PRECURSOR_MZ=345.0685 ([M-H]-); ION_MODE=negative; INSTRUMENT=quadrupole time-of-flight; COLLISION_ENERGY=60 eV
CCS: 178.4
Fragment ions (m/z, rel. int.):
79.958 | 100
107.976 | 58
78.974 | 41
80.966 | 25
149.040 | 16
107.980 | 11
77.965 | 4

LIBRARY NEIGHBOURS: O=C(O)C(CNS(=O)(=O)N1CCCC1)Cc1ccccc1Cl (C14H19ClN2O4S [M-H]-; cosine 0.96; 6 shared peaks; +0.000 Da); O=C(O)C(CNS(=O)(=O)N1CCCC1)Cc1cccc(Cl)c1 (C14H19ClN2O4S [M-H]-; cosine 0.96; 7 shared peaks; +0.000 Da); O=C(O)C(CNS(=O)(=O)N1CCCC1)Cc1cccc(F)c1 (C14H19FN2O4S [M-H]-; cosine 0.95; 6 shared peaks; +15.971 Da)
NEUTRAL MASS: 346.0754
FORMULA: C14H19ClN2O4S
SMILES: O=C(O)C(CNS(=O)(=O)N1CCCC1)Cc1ccc(Cl)cc1
NAME: 2-[(4-chlorophenyl)methyl]-3-[(pyrrolidine-1-sulfonyl)amino]propanoic acid
